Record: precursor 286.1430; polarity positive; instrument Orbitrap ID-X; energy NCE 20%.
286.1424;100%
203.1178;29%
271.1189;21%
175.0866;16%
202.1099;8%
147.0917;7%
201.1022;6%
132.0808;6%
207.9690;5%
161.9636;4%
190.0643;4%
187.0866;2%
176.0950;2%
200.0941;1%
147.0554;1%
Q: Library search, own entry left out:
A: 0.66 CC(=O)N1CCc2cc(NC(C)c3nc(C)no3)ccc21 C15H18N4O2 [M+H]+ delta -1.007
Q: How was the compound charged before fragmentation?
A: [M]+
Q: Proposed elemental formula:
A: C15H18N4O2
Q: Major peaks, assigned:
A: 271.1189 C14H15N4O2+, 203.1178 C12H15N2O+, 202.1099 C12H14N2O+, 201.1022 C12H13N2O+, 175.0866 C10H11N2O+, 147.0917 C9H11N2+, 132.0808 C9H10N+
Q: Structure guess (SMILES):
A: Cc1noc(C(C)Nc2ccc3c(c2)CCCC(=O)N3)n1
